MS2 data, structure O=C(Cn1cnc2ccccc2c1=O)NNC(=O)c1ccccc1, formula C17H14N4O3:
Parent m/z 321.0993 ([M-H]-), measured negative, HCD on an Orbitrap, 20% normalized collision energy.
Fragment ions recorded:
30-100%: m/z 145.0399 [C8H5N2O-], 321.0983 [C17H13N4O3-]
5-30%: m/z 135.0557 [C7H7N2O-], 185.0346 [C10H5N2O2-]
0-5%: m/z 161.0347 [C8H5N2O2-]
